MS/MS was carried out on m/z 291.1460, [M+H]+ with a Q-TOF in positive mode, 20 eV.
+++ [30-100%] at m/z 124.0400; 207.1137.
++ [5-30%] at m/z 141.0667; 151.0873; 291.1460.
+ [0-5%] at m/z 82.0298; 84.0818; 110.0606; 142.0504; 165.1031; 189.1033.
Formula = C14H18N4O3
Smiles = Cc1nc(C(=O)NC2CCCC2Oc2cn[nH]c2)c(C)o1
